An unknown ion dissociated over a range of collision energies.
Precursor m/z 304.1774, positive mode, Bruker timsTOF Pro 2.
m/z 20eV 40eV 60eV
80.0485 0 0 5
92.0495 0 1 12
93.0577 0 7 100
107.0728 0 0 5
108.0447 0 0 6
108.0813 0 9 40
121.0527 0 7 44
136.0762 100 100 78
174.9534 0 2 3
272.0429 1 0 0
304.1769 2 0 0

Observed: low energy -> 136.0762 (C8H10NO+) base peak; high energy -> 93.0577 (C6H7N+) base peak.
Precursor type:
[M+H]+
Which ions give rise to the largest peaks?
136.0762 C8H10NO+, 121.0527 C5H5N4+, 108.0813 C7H10N+, 93.0577 C6H7N+, 92.0495 C6H6N+
What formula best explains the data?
C15H21N5O2
Which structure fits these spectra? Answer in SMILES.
CCc1c(C(=O)N2CC(OC)C(c3c[nH]nn3)C2)ccn1C
Known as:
4-[(3S,4S)-1-(2-ethyl-1-methyl-1H-pyrrole-3-carbonyl)-4-methoxypyrrolidin-3-yl]-1H-1,2,3-triazole
